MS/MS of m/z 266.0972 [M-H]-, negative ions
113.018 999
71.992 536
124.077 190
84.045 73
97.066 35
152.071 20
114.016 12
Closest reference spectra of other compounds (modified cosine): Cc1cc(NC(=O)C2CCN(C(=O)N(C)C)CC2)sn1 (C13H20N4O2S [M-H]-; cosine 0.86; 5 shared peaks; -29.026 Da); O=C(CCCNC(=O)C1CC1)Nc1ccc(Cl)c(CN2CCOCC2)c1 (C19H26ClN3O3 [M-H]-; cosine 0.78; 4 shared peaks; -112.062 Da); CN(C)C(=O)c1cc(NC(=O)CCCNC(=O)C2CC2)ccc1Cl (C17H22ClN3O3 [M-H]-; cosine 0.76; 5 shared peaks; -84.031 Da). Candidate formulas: C12H14F5N (-0.6 ppm), C12H17N3O2S (+1.2 ppm), C10H19FNO4P (+3.4 ppm), C14H15F2NO2 (-9.8 ppm); 20 CHNOPSFCl formulas within 10 ppm. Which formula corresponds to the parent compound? C12H17N3O2S. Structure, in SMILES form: Cc1cc(NC(=O)CCCNC(=O)C2CC2)sn1. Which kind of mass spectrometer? Bruker timsTOF Pro 2. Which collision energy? 40 eV. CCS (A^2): 163.4.
